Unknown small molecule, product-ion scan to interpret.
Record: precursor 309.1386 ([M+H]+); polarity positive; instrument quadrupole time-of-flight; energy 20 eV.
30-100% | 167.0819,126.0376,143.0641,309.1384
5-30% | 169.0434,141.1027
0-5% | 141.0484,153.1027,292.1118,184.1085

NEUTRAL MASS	308.1307
PRECURSOR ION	C14H21N4O2S+
FRAGMENTS	167.0819 C8H11N2O2+; 143.0641 C6H11N2S+; 126.0376 C6H8NS+
FORMULA	C14H20N4O2S
RDBE	7
GROUPS	urea, thiazole
SMILES	Cc1nc(CNC(=O)Nc2cc(C(C)(C)C)on2)sc1C
